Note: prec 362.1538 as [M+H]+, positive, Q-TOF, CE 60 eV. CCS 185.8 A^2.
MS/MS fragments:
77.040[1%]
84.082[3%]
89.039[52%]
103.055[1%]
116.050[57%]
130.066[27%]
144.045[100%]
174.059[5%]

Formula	C18H23N3O3S
Smiles	O=C(c1cc2ccccc2[nH]1)N1CCC(N2CCS(=O)(=O)CC2)CC1
